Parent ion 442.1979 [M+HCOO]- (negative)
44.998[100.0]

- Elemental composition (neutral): C22H27N3O4
- Unsaturation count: 11
- Top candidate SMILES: c1ccc(CC2CCCN2C(=O)NCc2ccc(OCC(N)=O)c(OC)c2)cc1
- MS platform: Orbitrap ID-X
- Energy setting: 20% (normalized)
